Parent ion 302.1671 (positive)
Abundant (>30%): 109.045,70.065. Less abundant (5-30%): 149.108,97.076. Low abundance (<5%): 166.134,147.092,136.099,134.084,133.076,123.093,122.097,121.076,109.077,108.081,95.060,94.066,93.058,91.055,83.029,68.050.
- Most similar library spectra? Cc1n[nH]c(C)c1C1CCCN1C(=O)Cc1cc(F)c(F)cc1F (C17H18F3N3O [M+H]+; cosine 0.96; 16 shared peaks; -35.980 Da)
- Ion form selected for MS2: [M+H]+
- Theoretical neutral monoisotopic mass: 301.1590
- Which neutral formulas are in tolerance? C17H20FN3O (+2.6 ppm), C7H18F3N9O (+3.9 ppm), C12H20F5N3 (+6.9 ppm), C14H24FN3OS (-8.6 ppm); 20 CHNOPSFCl formulas within 10 ppm
- What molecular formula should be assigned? C17H20FN3O
- SMILES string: c1cc(F)cc(CC(=O)N2CCCC2c2c(C)n[nH]c2C)c1
- MS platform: Bruker timsTOF Pro 2
- Energy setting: 40 eV
- Collision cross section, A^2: 167.8
